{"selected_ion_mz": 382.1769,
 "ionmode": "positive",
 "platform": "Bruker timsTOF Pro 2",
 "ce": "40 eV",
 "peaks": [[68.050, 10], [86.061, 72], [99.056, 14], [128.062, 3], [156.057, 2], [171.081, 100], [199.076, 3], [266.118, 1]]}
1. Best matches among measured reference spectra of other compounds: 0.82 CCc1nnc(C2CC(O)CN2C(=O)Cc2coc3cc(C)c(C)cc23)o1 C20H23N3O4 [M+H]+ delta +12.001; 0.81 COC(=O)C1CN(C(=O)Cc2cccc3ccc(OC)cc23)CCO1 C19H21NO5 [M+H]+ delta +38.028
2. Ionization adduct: [M+H]+
3. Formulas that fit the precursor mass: C16H26F3N3O2S (-0.4 ppm), C13H25ClFN7O3 (+1.3 ppm), C21H23N3O4 (+2.0 ppm), C13H25ClF5N5 (-5.9 ppm); 78 CHNOPSFCl formulas within 10 ppm
4. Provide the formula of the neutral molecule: C21H23N3O4
5. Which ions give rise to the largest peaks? 171.081 C12H11O+; 128.062 C10H8+; 99.056 C4H7N2O+; 86.061 C4H8NO+; 68.050 C4H6N+
6. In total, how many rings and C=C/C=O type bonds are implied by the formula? 12
7. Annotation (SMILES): CCc1nnc(C2CC(O)CN2C(=O)Cc2cccc3ccc(OC)cc23)o1
